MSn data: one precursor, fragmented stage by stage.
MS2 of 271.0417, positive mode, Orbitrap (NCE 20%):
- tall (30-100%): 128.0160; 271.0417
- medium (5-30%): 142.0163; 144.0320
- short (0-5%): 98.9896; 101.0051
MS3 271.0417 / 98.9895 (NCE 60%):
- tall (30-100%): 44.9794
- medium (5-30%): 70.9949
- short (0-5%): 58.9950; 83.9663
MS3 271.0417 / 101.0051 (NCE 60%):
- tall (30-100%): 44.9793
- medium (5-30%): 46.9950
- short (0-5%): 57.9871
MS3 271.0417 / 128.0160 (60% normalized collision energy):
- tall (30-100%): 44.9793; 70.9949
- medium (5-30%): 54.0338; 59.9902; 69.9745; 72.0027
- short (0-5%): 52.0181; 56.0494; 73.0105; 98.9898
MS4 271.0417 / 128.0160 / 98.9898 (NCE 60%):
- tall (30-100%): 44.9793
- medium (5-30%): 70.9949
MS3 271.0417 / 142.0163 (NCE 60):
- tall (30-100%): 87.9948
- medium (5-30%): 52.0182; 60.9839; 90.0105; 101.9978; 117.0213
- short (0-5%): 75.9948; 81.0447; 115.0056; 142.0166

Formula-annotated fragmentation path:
C10H12ClN4OS+, minus C6H9ClN4 gives C4H3OS+
C10H12ClN4OS+, minus C5H6ClN3 gives C5H6NOS+, minus CH3N gives C4H3OS+
C10H12ClN4OS+, minus C5H7NOS gives C5H5ClN3+
What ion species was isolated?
[M+H]+
Based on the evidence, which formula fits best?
C10H11ClN4OS
Predicted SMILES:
COc1nscc1CN(C)c1ncncc1Cl
